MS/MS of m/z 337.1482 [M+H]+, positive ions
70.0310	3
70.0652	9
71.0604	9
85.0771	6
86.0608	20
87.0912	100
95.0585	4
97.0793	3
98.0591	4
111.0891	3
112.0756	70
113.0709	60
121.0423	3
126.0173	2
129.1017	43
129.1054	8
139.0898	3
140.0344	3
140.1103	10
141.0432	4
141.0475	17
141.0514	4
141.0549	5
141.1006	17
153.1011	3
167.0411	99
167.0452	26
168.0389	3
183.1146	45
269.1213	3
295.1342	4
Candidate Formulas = C16H18F2N4O2 (+3.4 ppm), C12H23F3O7 (+4.0 ppm), C8H23ClF2N8S (-4.1 ppm), C12H24ClF3N2O3 (-5.4 ppm); 52 CHNOPSFCl formulas within 10 ppm
Formula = C16H18F2N4O2
Smiles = CC(=O)N1CCN(C(=O)CCNc2c(F)cc(C#N)cc2F)CC1
Instrument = Bruker timsTOF Pro 2
Collision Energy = 40 eV
Ccs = 172.6
